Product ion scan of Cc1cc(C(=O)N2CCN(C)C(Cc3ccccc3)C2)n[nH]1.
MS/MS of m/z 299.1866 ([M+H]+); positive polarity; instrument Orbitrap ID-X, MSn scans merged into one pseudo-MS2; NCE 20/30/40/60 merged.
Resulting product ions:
53.0386:19[C4H5+] 54.0338:30[C3H4N+] 58.0651:7[C3H8N+] 91.0542:5[C7H7+] 108.0557:16[C5H6N3+] 109.0396:100[C5H5N2O+] 117.0698:14[C9H9+] 152.0819:24[C7H10N3O+] 166.0975:96[C8H12N3O+] 256.1445:29[C15H18N3O+] 299.1870:6[C17H23N4O+]
